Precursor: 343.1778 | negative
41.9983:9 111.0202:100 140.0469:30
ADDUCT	[M-H]-
NEUTRAL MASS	344.1848
FORMULA	C18H24N4O3
DIAGNOSTIC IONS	41.9983 = cyanate
SMILES	CCc1ccc(C(NC(=O)N2CC3(C2)NC(=O)NC3=O)C(C)C)cc1
INSTRUMENT	Orbitrap ID-X
COLLISION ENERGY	NCE 60%
